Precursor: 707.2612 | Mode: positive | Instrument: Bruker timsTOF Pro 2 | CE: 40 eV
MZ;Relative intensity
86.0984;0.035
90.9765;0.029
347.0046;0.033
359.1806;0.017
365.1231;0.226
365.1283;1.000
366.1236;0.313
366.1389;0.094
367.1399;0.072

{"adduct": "[2M+Na]+", "formula": "C22H18N2O2", "groups": "amide, benzene ring", "smiles": "CN(Cc1cccc2ccccc12)C(=O)c1ccc(-c2cnco2)cc1"}
